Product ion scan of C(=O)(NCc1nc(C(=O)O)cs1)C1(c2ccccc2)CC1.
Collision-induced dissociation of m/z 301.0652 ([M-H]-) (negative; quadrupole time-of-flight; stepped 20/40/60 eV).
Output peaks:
- 257.0756;100 C14H13N2OS-
- 216.0494;36
- 188.0544;7
- 71.9921;4
- 140.0058;4 C5H4N2OS-
- 189.0487;4
- 188.0174;3
- 111.0019;3 C4H3N2S-
- 112.0090;3
- 113.0168;3 C4H5N2S-
- 223.0878;3
- 70.9838;2
Collision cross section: 172.8
